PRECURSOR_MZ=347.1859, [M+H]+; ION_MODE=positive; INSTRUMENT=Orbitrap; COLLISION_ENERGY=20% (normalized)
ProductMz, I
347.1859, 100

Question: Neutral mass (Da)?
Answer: 346.1794
Question: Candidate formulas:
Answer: C11H20F2N10O (-1.0 ppm), C11H28FN4O5P (+1.4 ppm), C16H22F4N4 (+1.6 ppm), C13H23F5N4O (-1.7 ppm), C21H22N4O (-2.1 ppm); 23 CHNOPSFCl formulas within 5 ppm
Question: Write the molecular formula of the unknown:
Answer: C21H22N4O
Question: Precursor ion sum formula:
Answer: C21H23N4O+
Question: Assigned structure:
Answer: CC(CCc1ccccc1)N1CC(O)=C(c2nc3ccccc3[nH]2)C1=N
